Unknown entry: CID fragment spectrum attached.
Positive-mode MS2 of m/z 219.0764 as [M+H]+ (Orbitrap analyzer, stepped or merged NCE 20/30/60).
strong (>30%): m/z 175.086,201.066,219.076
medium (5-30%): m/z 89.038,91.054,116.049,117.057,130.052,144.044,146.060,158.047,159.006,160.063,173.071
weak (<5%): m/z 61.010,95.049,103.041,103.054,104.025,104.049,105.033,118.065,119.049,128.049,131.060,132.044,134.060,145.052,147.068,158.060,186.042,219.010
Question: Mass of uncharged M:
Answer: 218.0691
Question: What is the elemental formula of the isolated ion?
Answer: C11H11N2O3+
Question: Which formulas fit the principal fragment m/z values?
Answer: 201.066 C11H9N2O2+, 186.042 C10H6N2O2+, 175.086 C10H11N2O+, 173.071 C10H9N2O+, 160.063 C9H8N2O+, 158.047 C9H6N2O+, 144.044 C9H6NO+, 130.052 C8H6N2+
Question: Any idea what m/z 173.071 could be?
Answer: C10H9N2O+
Question: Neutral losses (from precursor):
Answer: H2O (water) to 201.066; CO2 (carbon dioxide) to 175.086; CH2O2 (formic acid (or H2O + CO)) to 173.071
Question: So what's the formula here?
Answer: C11H10N2O3
Question: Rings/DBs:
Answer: 8
Question: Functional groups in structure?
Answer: carboxylic acid; benzene ring
Question: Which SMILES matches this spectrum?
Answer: Cn1nc(CC(=O)O)c2ccccc2c1=O
